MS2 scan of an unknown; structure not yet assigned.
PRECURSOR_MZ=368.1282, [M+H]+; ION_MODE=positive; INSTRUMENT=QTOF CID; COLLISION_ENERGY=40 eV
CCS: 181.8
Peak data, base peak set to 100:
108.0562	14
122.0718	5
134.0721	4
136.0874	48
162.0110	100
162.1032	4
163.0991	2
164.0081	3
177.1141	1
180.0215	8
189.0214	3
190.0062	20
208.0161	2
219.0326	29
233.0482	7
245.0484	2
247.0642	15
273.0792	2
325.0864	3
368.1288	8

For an [M+H]+ ion, the uncharged species has mass 368.1282 - 1.0073 = 367.1209 Da.
Accurate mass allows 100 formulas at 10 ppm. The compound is C19H18ClN5O (+2.5 ppm, 13 rings plus double bonds).
Given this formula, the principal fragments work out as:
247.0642 C13H12ClN2O+, loss of C6H7N3
219.0326 C11H8ClN2O+, loss of C8H11N3
190.0062 C10H5ClNO+, loss of C9H14N4
162.0110 C9H5ClN+, loss of C10H14N4O
136.0874 C7H10N3+, loss of C12H9ClN2O
Substructures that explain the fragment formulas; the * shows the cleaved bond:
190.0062 *C(=O)c1ccc2ccc(Cl)cc2n1
162.0110 *c1ccc2ccc(Cl)cc2n1
Match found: C19H18ClN5O / C1CN(c2cccnn2)CCCN1C(=O)c1ccc2ccc(Cl)cc2n1
